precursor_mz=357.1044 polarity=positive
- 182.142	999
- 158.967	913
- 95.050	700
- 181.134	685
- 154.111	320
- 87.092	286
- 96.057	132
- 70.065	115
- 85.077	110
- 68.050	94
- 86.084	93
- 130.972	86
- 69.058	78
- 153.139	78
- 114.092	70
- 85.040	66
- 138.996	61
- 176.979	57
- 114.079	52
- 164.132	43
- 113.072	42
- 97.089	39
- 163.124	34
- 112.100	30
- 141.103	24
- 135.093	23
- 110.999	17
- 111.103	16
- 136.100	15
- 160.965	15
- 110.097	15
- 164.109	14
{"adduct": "[M+H]+", "formula": "C16H21ClN2O3S", "fragments": "182.142 C10H18N2O+; 158.967 C6H4ClOS+; 95.050 C6H7O+", "smiles": "NC1CCN(C(=O)C2(S(=O)(=O)c3ccc(Cl)cc3)CCCC2)C1", "instrument": "Bruker timsTOF Pro 2", "collision_energy": "40 eV", "ccs": "181.1"}
